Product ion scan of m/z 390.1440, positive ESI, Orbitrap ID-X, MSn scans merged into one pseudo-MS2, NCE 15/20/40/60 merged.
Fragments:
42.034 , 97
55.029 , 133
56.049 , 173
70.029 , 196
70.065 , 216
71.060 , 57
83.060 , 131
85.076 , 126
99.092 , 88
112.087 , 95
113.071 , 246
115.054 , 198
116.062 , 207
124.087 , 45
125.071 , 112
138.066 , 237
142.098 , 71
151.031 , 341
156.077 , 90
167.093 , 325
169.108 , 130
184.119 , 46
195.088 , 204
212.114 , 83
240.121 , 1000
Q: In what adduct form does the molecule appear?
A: [M+H]+
Q: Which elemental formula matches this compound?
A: C17H20ClN7O2
Q: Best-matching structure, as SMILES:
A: O=C(Cn1cnnn1)N1CCN(C(=O)NC2CCc3c(Cl)cccc32)CC1
